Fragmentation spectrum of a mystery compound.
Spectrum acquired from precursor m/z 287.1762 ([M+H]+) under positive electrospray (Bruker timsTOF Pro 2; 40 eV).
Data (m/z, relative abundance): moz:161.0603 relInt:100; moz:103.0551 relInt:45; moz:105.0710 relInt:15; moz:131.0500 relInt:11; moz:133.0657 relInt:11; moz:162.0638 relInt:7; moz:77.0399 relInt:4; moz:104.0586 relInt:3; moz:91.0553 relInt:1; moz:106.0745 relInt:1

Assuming [M+H]+, what neutral mass results? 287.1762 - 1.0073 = 286.1689 Da.
17 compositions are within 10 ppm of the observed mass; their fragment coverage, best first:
C17H22N2O2 +2.8 ppm, 96%
C7H20F2N8O2 +4.2 ppm, 90%
C10H19FN8O +8.2 ppm, 89%
C10H22N8S +0.4 ppm, 83%
C12H23ClN6 +5.8 ppm, 72%
Since C17H22N2O2 explains more fragment intensity than any rival, it was chosen (+2.8 ppm, RDBE 8).
Formulas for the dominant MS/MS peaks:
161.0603 C10H9O2+, loss of C7H14N2
133.0657 C9H9O+, loss of C8H14N2O
131.0500 C9H7O+, loss of C8H16N2O
105.0710 C8H9+, loss of C9H14N2O2
103.0551 C8H7+, loss of C9H16N2O2
Here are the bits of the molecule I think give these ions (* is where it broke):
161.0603 *C(=O)c1cccc2c1CCOC2
133.0657 *c1cccc2c1CCOC2
131.0500 *c1cccc2c1CCOC2
Thus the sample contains N-{3-aminospiro[3.3]heptan-1-yl}-3,4-dihydro-1H-2-benzopyran-5-carboxamide (C17H22N2O2), drawn as NC1CC(NC(=O)c2cccc3c2CCOC3)C12CCC2.
